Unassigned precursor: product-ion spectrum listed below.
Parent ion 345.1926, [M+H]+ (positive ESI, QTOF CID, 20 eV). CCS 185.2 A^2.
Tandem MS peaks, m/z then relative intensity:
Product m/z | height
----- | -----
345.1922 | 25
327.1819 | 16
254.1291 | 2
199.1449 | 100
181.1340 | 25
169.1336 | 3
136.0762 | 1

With [M+H]+ as the ion type, we get M = 345.1926 - 1.0073 = 344.1853.
Note: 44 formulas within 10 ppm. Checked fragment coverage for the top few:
C11H24N10OS -0.6 ppm, 99%
C18H24N4O3 +1.4 ppm, 100%
C15H25FN4O4 -1.9 ppm, 88%
C12H25N8O2P +4.4 ppm, 100%
C11H21FN10O2 +5.9 ppm, 89%
Tie-break: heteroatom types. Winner C18H24N4O3 (+1.4 ppm, RDBE 9); runner-up C12H25N8O2P needs more element kinds.
Main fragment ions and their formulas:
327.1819 C18H23N4O2+, loss of water (H2O)
199.1449 C10H19N2O2+, loss of C8H6N2O
181.1340 C10H17N2O+, loss of C8H8N2O2
Pieces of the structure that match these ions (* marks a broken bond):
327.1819 *C1(CC(=O)N(C)C)CCCN(Cc2nc(-c3ccccc3)no2)C1
199.1449 *CN1CCCC(O)(CC(=O)N(C)C)C1
181.1340 *CN1CCCC(*)(CC(=O)N(C)C)C1
Our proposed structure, c1(-c2ccccc2)noc(CN2CCCC(O)(CC(=O)N(C)C)C2)n1, matches the formula C18H24N4O3.
